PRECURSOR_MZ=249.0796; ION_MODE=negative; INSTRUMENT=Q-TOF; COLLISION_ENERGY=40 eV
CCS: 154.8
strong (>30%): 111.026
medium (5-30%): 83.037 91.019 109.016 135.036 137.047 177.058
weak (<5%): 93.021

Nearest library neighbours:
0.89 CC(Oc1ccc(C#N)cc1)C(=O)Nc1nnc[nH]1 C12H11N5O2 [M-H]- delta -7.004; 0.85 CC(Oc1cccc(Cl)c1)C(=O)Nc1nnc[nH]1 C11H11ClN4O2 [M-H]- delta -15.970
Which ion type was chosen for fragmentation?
[M-H]-
Give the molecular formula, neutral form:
C11H11FN4O2
Precursor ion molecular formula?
C11H10FN4O2-
Top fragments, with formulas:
137.047 C5H5N4O-; 111.026 C6H4FO-; 109.016 C3HN4O-; 91.019 C6H3O-; 83.037 C2H3N4-
Top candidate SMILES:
c1c(F)cccc1OC(C)C(=O)Nc1nnc[nH]1
